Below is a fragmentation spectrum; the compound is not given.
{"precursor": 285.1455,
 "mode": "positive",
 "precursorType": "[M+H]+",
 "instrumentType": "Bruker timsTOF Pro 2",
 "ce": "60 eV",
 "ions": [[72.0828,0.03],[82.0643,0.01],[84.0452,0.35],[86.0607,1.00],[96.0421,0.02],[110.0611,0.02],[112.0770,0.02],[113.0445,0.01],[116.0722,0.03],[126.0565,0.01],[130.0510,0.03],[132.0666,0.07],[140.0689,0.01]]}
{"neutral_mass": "284.1372", "precursor_ion": "C13H21N2O5+", "formula": "C13H20N2O5", "rdbe": "5", "smiles": "O=C(O)C1COCCN1C(=O)C1CC(=O)N(C(C)C)C1"}
